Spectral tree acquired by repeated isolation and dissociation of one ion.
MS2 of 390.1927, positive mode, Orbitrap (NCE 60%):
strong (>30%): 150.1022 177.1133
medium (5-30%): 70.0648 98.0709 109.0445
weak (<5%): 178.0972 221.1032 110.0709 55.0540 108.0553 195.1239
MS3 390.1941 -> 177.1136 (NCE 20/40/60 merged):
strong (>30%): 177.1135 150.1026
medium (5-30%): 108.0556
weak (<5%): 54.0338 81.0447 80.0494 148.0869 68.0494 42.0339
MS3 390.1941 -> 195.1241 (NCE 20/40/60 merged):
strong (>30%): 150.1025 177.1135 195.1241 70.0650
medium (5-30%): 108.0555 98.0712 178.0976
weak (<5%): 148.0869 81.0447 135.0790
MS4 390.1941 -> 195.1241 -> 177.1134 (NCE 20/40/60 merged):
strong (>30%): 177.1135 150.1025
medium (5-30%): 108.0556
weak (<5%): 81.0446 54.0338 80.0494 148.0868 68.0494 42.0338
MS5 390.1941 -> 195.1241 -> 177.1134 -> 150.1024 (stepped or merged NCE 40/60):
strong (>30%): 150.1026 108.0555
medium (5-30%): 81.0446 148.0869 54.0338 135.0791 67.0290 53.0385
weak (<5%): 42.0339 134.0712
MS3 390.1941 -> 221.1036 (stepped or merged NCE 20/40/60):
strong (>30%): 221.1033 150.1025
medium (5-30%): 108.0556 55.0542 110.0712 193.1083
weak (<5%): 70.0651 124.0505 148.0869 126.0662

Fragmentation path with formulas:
C19H25FN5O3+ -(C10H12FNO3)-> C9H13N4+
C19H25FN5O3+ -(C10H10FNO2)-> C9H15N4O+ -(H2O)-> C9H13N4+ -(CHN)-> C8H12N3+
C19H25FN5O3+ -(C9H12FNO)-> C10H13N4O2+
adduct	[M+H]+
formula	C19H24FN5O3
smiles	Cn1ccc(N2CCCC(NC(=O)NC(CO)Cc3ccc(F)cc3)C2=O)n1
